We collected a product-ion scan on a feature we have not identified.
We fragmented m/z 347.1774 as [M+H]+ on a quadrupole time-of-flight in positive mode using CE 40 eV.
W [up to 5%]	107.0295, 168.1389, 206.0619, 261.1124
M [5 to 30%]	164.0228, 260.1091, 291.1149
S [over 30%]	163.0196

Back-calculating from [M+H]+, 347.1774 - 1.0073 yields a neutral mass of 346.1701 Da.
Elemental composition C19H23FN2O3 (+2.5 ppm, RDBE 9), picked from 56 formulas within 10 ppm.
The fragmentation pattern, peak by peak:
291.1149 C15H16FN2O3+, loss of C4H8
260.1091 C15H15FNO2+, loss of morpholine (C4H9NO)
168.1389 C10H18NO+, loss of C9H6FNO2
163.0196 C9H4FO2+, loss of C10H20N2O
107.0295 C7H4F+, loss of C12H20N2O3
All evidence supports C19H23FN2O3 with the connectivity o1c(C(=O)N2CC(CC)C(N3CCOCC3)C2)cc2cc(F)ccc12.
